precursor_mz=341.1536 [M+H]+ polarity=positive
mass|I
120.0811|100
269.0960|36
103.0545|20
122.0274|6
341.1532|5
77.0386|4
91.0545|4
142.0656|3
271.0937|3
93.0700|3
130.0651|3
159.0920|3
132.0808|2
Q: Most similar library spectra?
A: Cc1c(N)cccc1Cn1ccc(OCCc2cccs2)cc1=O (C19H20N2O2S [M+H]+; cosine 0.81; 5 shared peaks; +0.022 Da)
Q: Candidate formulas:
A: C16H24N2O4S (+1.9 ppm), C19H23F3S (-2.7 ppm), C14H26FO6P (+3.6 ppm), C8H20F4N6O4 (-5.6 ppm), C18H25ClO4 (+6.4 ppm); 59 CHNOPSFCl formulas within 10 ppm
Q: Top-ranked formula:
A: C16H24N2O4S
Q: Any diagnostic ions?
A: 91.0545 = benzyl/tropylium, 77.0386 = phenyl
Q: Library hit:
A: N-[2-(5,5-dimethyl-2-phenylmorpholin-4-yl)-2-oxoethyl]ethane-1-sulfonamide
Q: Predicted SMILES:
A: CCS(=O)(=O)NCC(=O)N1CC(c2ccccc2)OCC1(C)C
Q: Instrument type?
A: Bruker timsTOF Pro 2
Q: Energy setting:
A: 20/40/60 eV combined
Q: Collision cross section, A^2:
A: 170.8
